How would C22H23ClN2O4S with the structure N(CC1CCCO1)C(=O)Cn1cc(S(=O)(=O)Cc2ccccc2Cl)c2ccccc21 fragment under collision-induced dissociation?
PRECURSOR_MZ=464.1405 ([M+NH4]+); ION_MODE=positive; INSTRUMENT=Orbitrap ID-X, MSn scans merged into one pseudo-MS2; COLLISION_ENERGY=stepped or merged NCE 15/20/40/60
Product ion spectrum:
46.065 , 77
125.015 , 628
130.065 , 117
174.079 , 82
218.096 , 78
219.104 , 88
254.073 , 483
383.152 , 1000
447.114 , 439
